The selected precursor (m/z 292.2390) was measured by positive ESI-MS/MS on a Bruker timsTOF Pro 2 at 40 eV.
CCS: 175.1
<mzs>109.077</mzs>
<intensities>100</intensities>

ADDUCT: [M+H]+
FORMULA: C17H29N3O
PRECURSOR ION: C17H30N3O+
RDBE: 5
SMILES: C=CCCCC(NCc1cnn(C)c1C)C1(C)CCCO1
